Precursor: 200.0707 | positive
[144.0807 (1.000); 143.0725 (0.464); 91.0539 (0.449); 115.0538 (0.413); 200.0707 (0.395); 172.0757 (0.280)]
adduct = [M+H-H2O]+
formula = C12H11NO3
fragments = 172.0757 C11H10NO+; 144.0807 C10H10N+; 143.0725 C10H9N+
groups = carboxylic acid, benzene ring, pyridine
smiles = Cc1cc(C)c2[nH]cc(C(=O)O)c(=O)c2c1
instrument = Orbitrap ID-X
collision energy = merged NCE 20/45/60
